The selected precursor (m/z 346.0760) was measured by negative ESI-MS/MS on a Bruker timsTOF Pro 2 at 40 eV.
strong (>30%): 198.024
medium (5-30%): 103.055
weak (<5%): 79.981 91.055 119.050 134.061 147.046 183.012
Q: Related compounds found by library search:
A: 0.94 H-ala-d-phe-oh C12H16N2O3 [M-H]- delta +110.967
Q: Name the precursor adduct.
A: [M-H]-
Q: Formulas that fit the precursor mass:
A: C17H17NO5S (+1.5 ppm), C13H17NO10 (-5.7 ppm), C10H17F3N3O5P (-7.2 ppm); 87 CHNOPSFCl formulas within 10 ppm
Q: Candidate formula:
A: C17H17NO5S
Q: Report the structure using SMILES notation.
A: O=C(O)c1ccccc1CCNS(=O)(=O)c1ccc2c(c1)CCO2
